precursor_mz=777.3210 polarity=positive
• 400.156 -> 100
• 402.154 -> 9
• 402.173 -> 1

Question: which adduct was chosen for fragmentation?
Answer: [2M+Na]+
Question: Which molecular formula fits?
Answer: C20H27NO4S
Question: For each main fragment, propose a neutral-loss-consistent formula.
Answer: 400.156 C20H27NNaO4S+
Question: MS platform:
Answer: Bruker timsTOF Pro 2
Question: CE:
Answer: 40 eV
Question: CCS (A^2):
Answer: 270.1
